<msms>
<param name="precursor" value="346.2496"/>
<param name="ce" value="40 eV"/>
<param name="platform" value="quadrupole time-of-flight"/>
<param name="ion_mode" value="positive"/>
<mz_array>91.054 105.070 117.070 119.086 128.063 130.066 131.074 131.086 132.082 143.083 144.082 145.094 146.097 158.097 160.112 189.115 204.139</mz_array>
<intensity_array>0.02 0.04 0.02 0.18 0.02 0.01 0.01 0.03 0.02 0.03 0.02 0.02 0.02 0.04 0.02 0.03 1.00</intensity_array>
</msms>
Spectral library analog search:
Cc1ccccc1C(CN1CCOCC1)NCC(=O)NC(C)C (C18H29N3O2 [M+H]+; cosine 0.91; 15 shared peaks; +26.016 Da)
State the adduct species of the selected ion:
[M+H]+
Neutral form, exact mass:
345.2416
MolecularFormula:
C20H31N3O2
What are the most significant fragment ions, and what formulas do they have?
204.139 C13H18NO+, 158.097 C11H12N+, 119.086 C9H11+
Peaks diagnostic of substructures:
91.054 = benzyl/tropylium
List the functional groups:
amide; secondary amine; tertiary amine; benzene ring; morpholine
Assigned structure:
Cc1ccc(C(CN2CCOCC2)NCC(=O)NC2CCCC2)cc1
